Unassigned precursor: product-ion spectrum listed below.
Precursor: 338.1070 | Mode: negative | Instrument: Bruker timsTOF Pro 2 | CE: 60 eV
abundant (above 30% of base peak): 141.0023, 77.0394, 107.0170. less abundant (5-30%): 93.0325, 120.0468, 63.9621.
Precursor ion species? [M-H]-
Best-fit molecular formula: C16H21NO5S
What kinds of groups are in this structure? carboxylic acid, amide, benzene ring, pyrrolidine
Structure, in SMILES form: CC(C)S(=O)(=O)c1ccccc1C(=O)N1CCC(C)(C(=O)O)C1
